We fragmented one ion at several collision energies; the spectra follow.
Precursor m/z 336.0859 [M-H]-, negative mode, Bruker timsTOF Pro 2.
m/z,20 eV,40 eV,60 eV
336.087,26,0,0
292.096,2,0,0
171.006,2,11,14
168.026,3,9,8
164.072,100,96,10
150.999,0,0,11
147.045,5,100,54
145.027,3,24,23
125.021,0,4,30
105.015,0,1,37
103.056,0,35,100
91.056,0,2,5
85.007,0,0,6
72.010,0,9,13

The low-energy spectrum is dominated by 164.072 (C9H10NO2-), the high-energy spectrum by 103.056 (C8H7-).
FRAGMENTS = 171.006 C8H2F3O-, 164.072 C9H10NO2-, 150.999 C8HF2O-, 147.045 C9H7O2-, 145.027 C7H4F3-, 125.021 C7H3F2-, 105.015 C7H2F-, 103.056 C8H7-
FORMULA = C17H14F3NO3
SMILES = O=C(Cc1cc(F)c(F)cc1F)NC(Cc1ccccc1)C(=O)O
